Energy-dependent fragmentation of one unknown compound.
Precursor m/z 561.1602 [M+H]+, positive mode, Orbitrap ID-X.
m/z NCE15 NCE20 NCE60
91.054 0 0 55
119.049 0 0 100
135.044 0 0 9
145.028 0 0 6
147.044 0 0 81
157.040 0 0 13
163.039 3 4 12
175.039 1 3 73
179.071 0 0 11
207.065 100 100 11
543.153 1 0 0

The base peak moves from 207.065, C11H11O4+, at the lowest energy to 119.049, C8H7O+, at the highest.
Which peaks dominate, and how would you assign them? 207.065 C11H11O4+, 179.071 C10H11O3+, 175.039 C10H7O3+, 163.039 C9H7O3+, 147.044 C9H7O2+, 119.049 C8H7O+, 91.054 C7H7+. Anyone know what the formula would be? C27H28O13. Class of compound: Organooxygen compounds / Alcohols and polyols. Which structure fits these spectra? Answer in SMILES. Oc1c(OC)cc(C=CC(=O)OC2C(O)CC(O)(C(=O)O)CC2OC(=O)C=Cc2ccc(O)c(O)c2)cc1OC. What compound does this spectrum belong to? 5-O-caffeoyl-4-O-sinapoylquinic acid. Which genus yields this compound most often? Gardenia.
